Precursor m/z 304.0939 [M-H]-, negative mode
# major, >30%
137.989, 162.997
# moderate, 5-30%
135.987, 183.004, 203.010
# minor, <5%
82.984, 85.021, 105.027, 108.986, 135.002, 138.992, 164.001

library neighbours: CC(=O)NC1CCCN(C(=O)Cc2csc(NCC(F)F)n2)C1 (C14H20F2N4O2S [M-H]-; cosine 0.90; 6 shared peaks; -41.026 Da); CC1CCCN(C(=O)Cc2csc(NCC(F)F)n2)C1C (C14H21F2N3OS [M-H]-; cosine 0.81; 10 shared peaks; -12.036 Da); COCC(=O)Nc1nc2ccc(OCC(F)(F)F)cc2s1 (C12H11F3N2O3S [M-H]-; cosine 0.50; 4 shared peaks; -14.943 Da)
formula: C12H17F2N3O2S
rdbe: 5
groups: amide; alcohol; piperidine; thiazole
smiles: O=C(Cc1csc(NCC(F)F)n1)N1CCCC(O)C1
instrument: Bruker timsTOF Pro 2
collision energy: 40 eV
ccs: 163.4
